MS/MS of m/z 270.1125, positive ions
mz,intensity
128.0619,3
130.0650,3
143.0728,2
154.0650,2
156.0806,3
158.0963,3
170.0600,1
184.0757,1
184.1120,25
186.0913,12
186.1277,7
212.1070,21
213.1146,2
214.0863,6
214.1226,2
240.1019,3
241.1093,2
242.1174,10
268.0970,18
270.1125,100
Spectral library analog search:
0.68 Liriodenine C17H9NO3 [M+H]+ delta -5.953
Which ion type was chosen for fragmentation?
[M+H]+
Assigned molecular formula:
C16H15NO3
Substructures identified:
aldehyde; aniline nitrogen; benzene ring
What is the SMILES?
O=Cc1cc2cc3c4c(c2oc1=O)CCCN4CCC3
Instrument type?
Orbitrap ID-X, MSn scans merged into one pseudo-MS2
CE:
NCE 20/40/60 merged
